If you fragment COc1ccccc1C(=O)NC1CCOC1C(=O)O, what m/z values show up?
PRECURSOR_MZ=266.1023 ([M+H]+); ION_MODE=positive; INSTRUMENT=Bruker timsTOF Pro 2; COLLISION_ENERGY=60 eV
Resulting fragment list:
strong (>30%): 77.039 92.026 135.045
medium (5-30%): 105.034
weak (<5%): 79.055 120.023
